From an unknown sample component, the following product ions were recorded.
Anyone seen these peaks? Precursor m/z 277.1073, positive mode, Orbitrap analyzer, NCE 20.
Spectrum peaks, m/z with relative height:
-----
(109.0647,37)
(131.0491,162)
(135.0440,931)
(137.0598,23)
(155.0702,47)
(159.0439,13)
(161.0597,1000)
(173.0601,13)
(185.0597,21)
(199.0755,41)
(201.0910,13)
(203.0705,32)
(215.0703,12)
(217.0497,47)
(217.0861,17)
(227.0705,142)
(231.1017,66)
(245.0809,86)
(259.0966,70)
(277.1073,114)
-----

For [M+H]+ the neutral molecule weighs 277.1073 - 1.0073 = 276.1000.
Accurate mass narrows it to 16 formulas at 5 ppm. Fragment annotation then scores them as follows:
C15H16O5 +0.9 ppm, 95%
C13H18F2O2S +1.7 ppm, 54%
C9H17N4O4P +4.6 ppm, 81%
Formula C15H16O5 matches the most product ion signal (+0.9 ppm, 8 rings plus double bonds).
Peak-by-peak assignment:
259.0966 C15H15O4+, loss of water (H2O)
245.0809 C14H13O4+, loss of methanol (CH4O)
231.1017 C14H15O3+, loss of formic acid (or H2O + CO) (CH2O2)
227.0705 C14H11O3+, loss of CH6O2
161.0597 C10H9O2+, loss of C5H8O3
135.0440 C8H7O2+, loss of C7H10O3; methylenedioxybenzyl or methoxybenzoyl
131.0491 C9H7O+, loss of C6H10O4
Fragment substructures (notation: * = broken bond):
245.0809 *C1=CC(=O)OC(CCc2ccc3c(c2)OCO3)C1
227.0705 *c1ccc(CCC2CC(OC)=CC(=O)O2)cc1*
161.0597 *C(*)CCc1ccc2c(c1)OCO2
135.0440 *Cc1ccc2c(c1)OCO2
Structural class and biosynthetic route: Shikimates and Phenylpropanoids; Styrylpyrones; Kavalactones and derivatives
Compound: Dihydromethysticin. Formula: C15H16O5. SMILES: COC1=CC(=O)OC(CCc2ccc3c(c2)OCO3)C1.
